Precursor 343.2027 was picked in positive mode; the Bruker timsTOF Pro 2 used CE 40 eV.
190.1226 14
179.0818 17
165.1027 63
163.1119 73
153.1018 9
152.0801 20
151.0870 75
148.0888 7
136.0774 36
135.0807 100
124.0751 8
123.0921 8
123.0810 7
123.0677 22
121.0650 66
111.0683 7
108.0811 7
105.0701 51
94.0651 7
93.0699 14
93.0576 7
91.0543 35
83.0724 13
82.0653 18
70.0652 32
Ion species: [M+H]+. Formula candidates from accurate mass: C13H32ClN4O2P (+0.8 ppm), C20H26N2O3 (+3.2 ppm), C10H24F2N8O3 (+4.3 ppm), C17H28ClFN4 (-9.4 ppm); 38 CHNOPSFCl formulas within 10 ppm. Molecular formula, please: C20H26N2O3. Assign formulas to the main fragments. 165.1027 C9H13N2O+; 163.1119 C11H15O+; 151.0870 C8H11N2O+; 135.0807 C9H11O+; 121.0650 C8H9O+. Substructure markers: 91.0543 = benzyl/tropylium; 70.0652 = pyrrolinium (proline/pyrrolidine immonium). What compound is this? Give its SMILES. Cc1ccc(C(C)C)c(OCC(=O)N2CCCC2c2cc(C)on2)c1.
